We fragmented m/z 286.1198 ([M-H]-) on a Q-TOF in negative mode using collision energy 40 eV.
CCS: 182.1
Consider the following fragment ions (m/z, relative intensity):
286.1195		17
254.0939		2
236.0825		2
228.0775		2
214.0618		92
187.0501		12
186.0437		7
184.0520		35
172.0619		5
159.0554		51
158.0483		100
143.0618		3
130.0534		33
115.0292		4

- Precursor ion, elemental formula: C15H16N3O3-
- Ion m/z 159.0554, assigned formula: C9H7N2O-
- Empirical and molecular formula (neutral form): C15H17N3O3
- What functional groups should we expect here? amide, phenol, methoxy, pyridine
- Canonical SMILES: Oc1c(C(=O)N2CC(C)(OC)C2)cnc2nc(C)ccc12
